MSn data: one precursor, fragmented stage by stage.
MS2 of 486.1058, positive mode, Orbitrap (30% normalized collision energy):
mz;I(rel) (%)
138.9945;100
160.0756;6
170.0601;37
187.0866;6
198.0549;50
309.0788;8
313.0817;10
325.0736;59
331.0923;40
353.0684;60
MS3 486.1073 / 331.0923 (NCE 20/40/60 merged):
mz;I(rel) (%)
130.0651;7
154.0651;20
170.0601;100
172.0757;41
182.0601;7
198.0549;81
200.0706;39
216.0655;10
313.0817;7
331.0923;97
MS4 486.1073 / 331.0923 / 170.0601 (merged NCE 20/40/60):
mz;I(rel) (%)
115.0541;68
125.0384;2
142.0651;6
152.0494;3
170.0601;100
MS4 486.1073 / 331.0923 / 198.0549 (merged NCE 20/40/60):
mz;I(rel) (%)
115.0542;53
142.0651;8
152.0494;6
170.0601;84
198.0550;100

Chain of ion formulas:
C23H21ClN3O7+, minus C7H6ClNO gives C16H15N2O6+, minus C5H7NO5 gives C11H8NO+
C23H21ClN3O7+, minus C7H6ClNO gives C16H15N2O6+, minus C4H7NO4 gives C12H8NO2+
What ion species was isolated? [M+H]+. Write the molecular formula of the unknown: C23H20ClN3O7. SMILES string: O=C(O)CC(NC(=O)C(Cc1cc(=O)[nH]c2ccccc12)NC(=O)c1ccc(Cl)cc1)C(=O)O.
